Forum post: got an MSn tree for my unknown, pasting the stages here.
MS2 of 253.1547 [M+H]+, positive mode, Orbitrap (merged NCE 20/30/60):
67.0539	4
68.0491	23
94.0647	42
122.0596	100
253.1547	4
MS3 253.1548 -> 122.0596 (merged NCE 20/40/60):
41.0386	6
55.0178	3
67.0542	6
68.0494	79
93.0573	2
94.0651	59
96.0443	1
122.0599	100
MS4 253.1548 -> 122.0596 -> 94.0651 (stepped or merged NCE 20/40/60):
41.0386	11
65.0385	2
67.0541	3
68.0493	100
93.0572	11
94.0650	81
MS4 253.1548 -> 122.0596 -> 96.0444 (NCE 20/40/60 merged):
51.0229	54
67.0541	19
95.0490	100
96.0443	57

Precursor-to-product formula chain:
C13H21N2O3+ -(C6H13NO2)-> C7H8NO+ -(CO)-> C6H8N+
C13H21N2O3+ -(C6H13NO2)-> C7H8NO+ -(C2H2)-> C5H6NO+
formula: C13H20N2O3
smiles: OCC1CN(Cc2cnc(C3CC3)o2)CCC1O
